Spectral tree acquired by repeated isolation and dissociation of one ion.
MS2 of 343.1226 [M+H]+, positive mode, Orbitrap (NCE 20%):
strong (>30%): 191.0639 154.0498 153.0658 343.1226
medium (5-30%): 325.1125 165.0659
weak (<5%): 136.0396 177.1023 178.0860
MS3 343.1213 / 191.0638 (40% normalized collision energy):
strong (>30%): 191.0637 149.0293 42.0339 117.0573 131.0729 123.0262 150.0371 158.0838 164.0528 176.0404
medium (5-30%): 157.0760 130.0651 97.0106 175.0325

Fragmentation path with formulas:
C17H19N4O2S+, minus C7H8N2O2 gives C10H11N2S+
What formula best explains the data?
C17H18N4O2S
Which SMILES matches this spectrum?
Cn1cc(-c2ccc(CCNC(=O)c3cccn(C)c3=O)s2)cn1
